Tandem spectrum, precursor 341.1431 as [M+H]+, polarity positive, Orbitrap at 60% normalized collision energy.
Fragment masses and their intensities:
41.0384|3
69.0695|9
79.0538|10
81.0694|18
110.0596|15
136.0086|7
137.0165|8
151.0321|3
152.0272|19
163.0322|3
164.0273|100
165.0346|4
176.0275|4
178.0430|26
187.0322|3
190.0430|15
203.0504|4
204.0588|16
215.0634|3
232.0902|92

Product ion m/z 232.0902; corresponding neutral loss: C6H7NO
Molecular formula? C18H20N4OS
Enter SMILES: Cc1cnccc1OCC1CCN(c2nc3cnccc3s2)CC1
